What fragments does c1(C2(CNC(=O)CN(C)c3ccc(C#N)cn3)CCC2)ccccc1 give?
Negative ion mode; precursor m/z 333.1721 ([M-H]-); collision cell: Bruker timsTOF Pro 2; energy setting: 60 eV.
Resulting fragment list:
(103.030,100%) = C6H3N2-
(105.046,8%) = C6H5N2-
(116.023,4%)
(131.047,3%)
(132.045,2%) = C8H6NO-
(132.055,11%) = C7H6N3-
(157.031,3%)
